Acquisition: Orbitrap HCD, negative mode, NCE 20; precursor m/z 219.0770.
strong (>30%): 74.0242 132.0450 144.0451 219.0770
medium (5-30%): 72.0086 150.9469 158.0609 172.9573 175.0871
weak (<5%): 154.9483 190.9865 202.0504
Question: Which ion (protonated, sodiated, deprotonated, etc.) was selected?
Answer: [M-H]-
Question: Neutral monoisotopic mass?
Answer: 220.0848
Question: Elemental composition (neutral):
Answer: C11H12N2O3
Question: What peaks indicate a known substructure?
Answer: 74.0242 = glycinate
Question: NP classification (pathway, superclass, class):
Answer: Amino acids and Peptides / Small peptides
Question: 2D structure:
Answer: NC(Cc1c[nH]c2ccc(O)cc12)C(=O)O
Question: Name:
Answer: 5-hydroxy-L-tryptophan
Question: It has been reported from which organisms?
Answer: Homo sapiens
